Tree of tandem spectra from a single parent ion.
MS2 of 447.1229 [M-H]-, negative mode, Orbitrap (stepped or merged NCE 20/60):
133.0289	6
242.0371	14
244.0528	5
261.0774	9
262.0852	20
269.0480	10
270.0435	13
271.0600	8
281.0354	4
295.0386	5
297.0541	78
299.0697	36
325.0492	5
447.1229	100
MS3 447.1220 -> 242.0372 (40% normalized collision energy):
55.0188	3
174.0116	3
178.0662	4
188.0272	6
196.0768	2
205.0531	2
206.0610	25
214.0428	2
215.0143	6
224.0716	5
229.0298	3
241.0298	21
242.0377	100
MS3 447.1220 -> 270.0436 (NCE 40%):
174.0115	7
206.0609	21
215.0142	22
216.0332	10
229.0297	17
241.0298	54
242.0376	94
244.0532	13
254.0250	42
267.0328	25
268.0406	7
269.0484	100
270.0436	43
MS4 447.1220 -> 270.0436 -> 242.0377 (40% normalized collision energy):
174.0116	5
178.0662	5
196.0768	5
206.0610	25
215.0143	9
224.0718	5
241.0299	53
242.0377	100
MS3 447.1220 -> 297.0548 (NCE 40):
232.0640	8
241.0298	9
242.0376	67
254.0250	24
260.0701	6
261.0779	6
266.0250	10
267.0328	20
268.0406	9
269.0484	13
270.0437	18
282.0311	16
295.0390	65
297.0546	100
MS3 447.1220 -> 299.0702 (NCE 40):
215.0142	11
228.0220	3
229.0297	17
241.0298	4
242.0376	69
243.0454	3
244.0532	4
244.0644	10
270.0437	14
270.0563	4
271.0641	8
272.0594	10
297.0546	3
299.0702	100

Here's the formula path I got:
C24H20ClN4O3- -(C10H11NO2)-> C14H9ClN3O- -(N2)-> C14H9ClNO-
C24H20ClN4O3- -(C9H10O2)-> C15H10ClN4O-
C24H20ClN4O3- -(C9H8O2)-> C15H12ClN4O-
{"formula": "C24H21ClN4O3", "smiles": "COc1ccccc1CC(=O)N1CCc2c(nc3cc(-c4ccccc4Cl)[nH]n3c2=O)C1"}
